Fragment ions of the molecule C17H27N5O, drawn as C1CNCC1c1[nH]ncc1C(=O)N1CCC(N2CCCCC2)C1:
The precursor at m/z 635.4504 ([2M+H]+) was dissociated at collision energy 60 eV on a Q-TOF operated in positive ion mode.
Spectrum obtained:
strong (>30%): 318.231 [C17H28N5O+]
medium (5-30%): 155.154 [C9H19N2+] 164.083 [C8H10N3O+] 289.203 [C16H25N4O+]
